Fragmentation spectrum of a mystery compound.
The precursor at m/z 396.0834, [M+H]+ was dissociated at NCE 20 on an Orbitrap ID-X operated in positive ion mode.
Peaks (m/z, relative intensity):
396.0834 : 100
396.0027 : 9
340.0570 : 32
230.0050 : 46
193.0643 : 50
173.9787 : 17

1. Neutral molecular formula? C20H17N3O2S2
2. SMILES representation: CCC(=O)Nc1nnc(SCC(=O)c2ccc3c(c2)Cc2ccccc2-3)s1
3. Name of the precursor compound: N-(5-{[2-(9H-fluoren-2-yl)-2-oxoethyl]sulfanyl}-1,3,4-thiadiazol-2-yl)propanamide
